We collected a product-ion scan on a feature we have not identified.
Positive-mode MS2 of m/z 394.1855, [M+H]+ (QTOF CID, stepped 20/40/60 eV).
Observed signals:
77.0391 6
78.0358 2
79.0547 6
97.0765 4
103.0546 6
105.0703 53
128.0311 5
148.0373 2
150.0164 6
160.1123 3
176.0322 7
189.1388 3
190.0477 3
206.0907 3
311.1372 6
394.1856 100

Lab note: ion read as [M+H]+, so M = 394.1855 - 1.0073 = 393.1782 Da.
formula_candidates=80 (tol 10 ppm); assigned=C19H22F3N5O; error=+1.5 ppm; rdbe=10
Explaining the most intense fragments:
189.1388 C12H17N2+, loss of C7H6F3N3O
160.1123 C11H14N+, loss of C8H9F3N4O
105.0703 C8H9+, loss of C11H14F3N5O
103.0546 C8H7+, loss of C11H16F3N5O
97.0765 C5H9N2+, loss of C14H14F3N3O
79.0547 C6H7+, loss of C13H16F3N5O
77.0391 C6H5+, loss of C13H18F3N5O; phenyl
Assign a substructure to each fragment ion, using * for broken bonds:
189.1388 *N1CCN(CCc2ccccc2)CC1
105.0703 *CCc1ccccc1
103.0546 *CCc1ccccc1
97.0765 *CN1CCN(*)CC1
The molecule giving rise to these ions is O=C(c1nnn(C2CC2)c1C(F)(F)F)N1CCN(CCc2ccccc2)CC1 (C19H22F3N5O).
